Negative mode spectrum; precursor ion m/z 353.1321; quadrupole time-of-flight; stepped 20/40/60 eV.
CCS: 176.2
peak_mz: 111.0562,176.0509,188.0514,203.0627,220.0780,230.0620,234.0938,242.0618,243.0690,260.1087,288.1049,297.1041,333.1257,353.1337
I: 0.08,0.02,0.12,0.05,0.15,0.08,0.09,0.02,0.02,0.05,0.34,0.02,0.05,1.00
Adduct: [M-H]-
Formula: C17H20F2N2O4
Smiles: NC(=O)C1(O)CCN(C(=O)C2(c3ccc(F)cc3F)CCOCC2)C1
